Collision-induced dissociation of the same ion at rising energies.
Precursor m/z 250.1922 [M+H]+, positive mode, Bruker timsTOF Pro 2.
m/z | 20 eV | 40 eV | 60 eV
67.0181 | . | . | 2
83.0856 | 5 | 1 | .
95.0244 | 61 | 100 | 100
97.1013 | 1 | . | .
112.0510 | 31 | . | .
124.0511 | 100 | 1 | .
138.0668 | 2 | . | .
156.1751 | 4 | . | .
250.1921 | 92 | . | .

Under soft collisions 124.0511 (C5H6N3O+) leads; under hard collisions 95.0244 (C4H3N2O+) leads.
Best-fit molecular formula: C14H23N3O. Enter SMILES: CC1CCC(C(C)C)N(C(=O)c2cc[nH]n2)CC1.
